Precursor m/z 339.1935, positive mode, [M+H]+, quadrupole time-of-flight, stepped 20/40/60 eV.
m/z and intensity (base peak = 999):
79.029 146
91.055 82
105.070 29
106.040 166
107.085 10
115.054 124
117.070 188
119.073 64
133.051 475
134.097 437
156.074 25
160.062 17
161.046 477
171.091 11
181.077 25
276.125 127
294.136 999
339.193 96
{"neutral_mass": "338.1855", "neutral_losses": "C2H7N (dimethylamine or ethylamine) to 294.136", "diagnostic_ions": "91.055 = benzyl/tropylium", "formula": "C18H22N6O", "rdbe": "11", "groups": "amide; tertiary amine; benzene ring; pyrimidine", "smiles": "Cc1ccc(C(CNC(=O)Cc2nc3ncccn3n2)N(C)C)cc1"}
